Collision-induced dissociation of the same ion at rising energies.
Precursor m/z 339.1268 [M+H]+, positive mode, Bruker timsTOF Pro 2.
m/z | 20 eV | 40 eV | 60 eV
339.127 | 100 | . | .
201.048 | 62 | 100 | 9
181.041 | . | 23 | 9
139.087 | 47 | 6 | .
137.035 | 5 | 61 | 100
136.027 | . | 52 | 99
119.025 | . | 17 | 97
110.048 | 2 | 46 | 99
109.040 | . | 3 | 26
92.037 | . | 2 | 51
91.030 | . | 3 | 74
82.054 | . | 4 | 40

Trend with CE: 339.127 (C15H17F2N4O3+) dominant early, 137.035 (C6H5N2O2+) dominant late.
- Which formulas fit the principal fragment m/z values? 201.048 C8H7F2N2O2+; 137.035 C6H5N2O2+; 109.040 C5H5N2O+; 92.037 C5H4N2+; 82.054 C4H6N2+
- Neutral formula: C15H16F2N4O3
- Please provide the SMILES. Cc1noc(C2CC2)c1NC(=O)Nc1cccnc1OCC(F)F
- Name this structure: 3-(5-cyclopropyl-3-methyl-1,2-oxazol-4-yl)-1-[2-(2,2-difluoroethoxy)pyridin-3-yl]urea
